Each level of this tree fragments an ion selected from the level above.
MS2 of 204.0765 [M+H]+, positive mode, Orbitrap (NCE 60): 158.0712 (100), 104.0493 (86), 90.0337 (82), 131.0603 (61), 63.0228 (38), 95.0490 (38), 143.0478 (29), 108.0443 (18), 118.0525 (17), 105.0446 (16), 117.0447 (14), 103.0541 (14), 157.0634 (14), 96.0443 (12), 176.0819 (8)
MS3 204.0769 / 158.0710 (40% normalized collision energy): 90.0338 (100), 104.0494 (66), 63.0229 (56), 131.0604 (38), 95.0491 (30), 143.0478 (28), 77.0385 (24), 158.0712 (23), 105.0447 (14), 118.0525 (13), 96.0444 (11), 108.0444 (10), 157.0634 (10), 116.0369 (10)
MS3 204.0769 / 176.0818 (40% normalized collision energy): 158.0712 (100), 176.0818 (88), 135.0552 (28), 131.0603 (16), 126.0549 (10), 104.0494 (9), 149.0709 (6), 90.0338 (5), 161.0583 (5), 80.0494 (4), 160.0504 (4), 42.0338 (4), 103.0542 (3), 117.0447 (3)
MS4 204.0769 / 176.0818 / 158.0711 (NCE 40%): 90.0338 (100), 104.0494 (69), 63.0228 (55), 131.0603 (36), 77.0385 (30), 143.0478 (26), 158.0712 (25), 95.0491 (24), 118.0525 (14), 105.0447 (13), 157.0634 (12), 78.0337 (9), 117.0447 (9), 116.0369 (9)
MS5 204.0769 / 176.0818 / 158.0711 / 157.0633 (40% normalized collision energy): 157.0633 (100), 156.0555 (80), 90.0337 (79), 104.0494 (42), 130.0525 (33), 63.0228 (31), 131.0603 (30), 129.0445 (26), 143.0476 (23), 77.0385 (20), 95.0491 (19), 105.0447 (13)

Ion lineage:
C10H10N3O2+, minus CH2O2 gives C9H8N3+
C10H10N3O2+, minus CO gives C9H10N3O+, minus H2O gives C9H8N3+, minus H gives C9H7N3+
Neutral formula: C10H9N3O2. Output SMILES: Cn1cc(-c2ccc(C(=O)O)nc2)cn1.
